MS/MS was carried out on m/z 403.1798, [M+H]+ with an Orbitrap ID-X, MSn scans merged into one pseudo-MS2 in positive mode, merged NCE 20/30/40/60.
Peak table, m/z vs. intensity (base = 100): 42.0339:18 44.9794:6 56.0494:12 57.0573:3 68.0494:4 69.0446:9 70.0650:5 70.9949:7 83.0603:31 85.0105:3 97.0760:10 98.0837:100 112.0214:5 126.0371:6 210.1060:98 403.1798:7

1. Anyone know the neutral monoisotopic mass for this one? 402.1726
2. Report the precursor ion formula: C20H27N4O3S+
3. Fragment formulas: 210.1060 C10H16N3S+; 126.0371 C6H8NS+; 98.0837 C5H10N2+; 97.0760 C5H9N2+; 83.0603 C4H7N2+; 69.0446 C3H5N2+; 56.0494 C3H6N+; 42.0339 C2H4N+
4. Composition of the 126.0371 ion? C6H8NS+
5. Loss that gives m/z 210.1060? C10H11NO3
6. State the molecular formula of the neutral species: C20H26N4O3S
7. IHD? 10
8. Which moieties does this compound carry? ester, amide, tertiary amine, benzene ring, piperazine, thiazole
9. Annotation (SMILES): CCOC(=O)c1ccccc1NC(=O)CN1CCN(Cc2csc(C)n2)CC1
